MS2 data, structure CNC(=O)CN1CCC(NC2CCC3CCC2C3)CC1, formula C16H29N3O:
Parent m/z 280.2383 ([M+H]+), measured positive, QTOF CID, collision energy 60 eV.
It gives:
30-100%	67.0546 [C5H7+]; 84.0811 [C5H10N+]; 96.0811 [C6H10N+]
5-30%	79.0550 [C6H7+]; 81.0702 [C6H9+]; 101.0711 [C4H9N2O+]; 109.1013 [C8H13+]; 124.0758 [C7H10NO+]
CCS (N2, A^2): 168.7
